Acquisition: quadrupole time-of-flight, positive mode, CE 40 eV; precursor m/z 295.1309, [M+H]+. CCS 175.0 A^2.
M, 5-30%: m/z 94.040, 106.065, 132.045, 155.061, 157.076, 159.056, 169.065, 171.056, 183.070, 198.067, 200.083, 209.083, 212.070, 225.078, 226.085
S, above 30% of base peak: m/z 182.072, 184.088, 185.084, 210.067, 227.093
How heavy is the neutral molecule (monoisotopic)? 294.1229
So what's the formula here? C15H14N6O
Determine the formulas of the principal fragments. 227.093 C12H11N4O+, 184.088 C11H10N3+, 182.072 C11H8N3+
Top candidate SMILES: Nc1nccnc1C(=O)Nc1cccc(Cn2ccnc2)c1
